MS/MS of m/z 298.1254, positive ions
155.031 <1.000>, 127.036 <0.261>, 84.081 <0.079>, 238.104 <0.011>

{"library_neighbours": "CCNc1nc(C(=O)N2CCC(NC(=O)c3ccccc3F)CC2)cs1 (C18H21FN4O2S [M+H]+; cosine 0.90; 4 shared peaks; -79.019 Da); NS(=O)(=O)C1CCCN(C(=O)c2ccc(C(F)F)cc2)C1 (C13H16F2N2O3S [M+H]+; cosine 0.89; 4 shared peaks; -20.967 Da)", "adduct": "[M+H]+", "candidate_formulas": "C10H23N3O3S2 (+0.1 ppm), C15H17F2NO3 (+1.6 ppm), C13H19F4NS (+2.3 ppm), C9H19N3O8 (+3.1 ppm), C11H16FN7S (+3.1 ppm); 28 CHNOPSFCl formulas within 10 ppm", "formula": "C15H17F2NO3", "precursor_ion": "C15H18F2NO3+", "smiles": "C1(CC(=O)O)CCCCN1C(=O)c1ccc(C(F)F)cc1", "instrument": "Bruker timsTOF Pro 2", "collision_energy": "40 eV", "ccs": "165.6"}
